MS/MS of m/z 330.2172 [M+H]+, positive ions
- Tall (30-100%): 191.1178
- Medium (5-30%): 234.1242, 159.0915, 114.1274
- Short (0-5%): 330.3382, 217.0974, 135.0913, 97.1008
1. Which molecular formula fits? C19H27N3O2
2. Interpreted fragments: 234.1242 C12H16N3O2+; 217.0974 C12H13N2O2+; 191.1178 C11H15N2O+; 159.0915 C10H11N2+; 135.0913 C8H11N2+; 114.1274 C7H16N+
3. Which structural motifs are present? methoxy; urea; benzene ring; indole
4. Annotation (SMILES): COCCn1cc(NC(=O)NC2CCCCC2C)c2ccccc21
5. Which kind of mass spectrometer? Orbitrap ID-X
6. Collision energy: 30% (normalized)
